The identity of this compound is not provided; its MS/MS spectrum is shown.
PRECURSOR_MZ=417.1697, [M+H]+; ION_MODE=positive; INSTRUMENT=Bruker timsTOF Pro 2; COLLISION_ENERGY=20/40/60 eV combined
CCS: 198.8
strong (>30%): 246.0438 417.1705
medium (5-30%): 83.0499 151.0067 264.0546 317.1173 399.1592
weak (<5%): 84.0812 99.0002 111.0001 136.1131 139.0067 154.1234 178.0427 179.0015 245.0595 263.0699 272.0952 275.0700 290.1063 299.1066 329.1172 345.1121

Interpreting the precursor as [M+H]+ gives M = 417.1697 - 1.0073, i.e. 416.1624 Da.
Candidates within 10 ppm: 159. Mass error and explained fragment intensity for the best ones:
C14H24F4N6O2S +1.6 ppm, 71%
C18H28N2O7S +1.7 ppm, 72%
C21H25ClN4O3 +2.2 ppm, 83%
C16H30F2N2O4S2 +2.2 ppm, 83%
C20H25N4O4P +2.6 ppm, 76%
Equal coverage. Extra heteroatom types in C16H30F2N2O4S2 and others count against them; C21H25ClN4O3 stands (+2.2 ppm, RDBE 11).
My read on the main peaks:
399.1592 C21H24ClN4O2+, loss of water (H2O)
345.1121 C17H18ClN4O2+, loss of C4H8O
246.0438 C12H9ClN3O+, loss of C9H17NO2
111.0001 C6H4Cl+, loss of C15H22N4O3
83.0499 C5H7O+, loss of C16H19ClN4O2
Portions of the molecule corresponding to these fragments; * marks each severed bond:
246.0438 *C(=O)c1nc(C2CC2)n(-c2ccccc2Cl)n1
111.0001 *c1ccccc1Cl
83.0499 *CC1(*)CCOC1
Result: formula C21H25ClN4O3, SMILES CC1(C)CN(C(=O)c2nc(C3CC3)n(-c3ccccc3Cl)n2)CC2(CCOC2)O1
Other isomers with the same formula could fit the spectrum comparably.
